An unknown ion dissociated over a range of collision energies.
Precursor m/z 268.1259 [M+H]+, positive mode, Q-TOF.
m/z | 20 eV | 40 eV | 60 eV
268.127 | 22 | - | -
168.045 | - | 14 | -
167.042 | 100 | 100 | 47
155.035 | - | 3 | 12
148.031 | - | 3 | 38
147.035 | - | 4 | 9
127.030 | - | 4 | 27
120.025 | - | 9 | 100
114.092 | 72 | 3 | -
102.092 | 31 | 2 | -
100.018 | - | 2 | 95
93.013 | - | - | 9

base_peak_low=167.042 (C8H5F2N2+); base_peak_high=120.025 (C7H3FN+)
{"fragments": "167.042 C8H5F2N2+, 120.025 C7H3FN+, 114.092 C6H12NO+, 102.092 C5H12NO+, 100.018 C7H2N+", "formula": "C13H15F2N3O", "smiles": "CCCNC(=O)CCNc1c(F)cc(C#N)cc1F"}
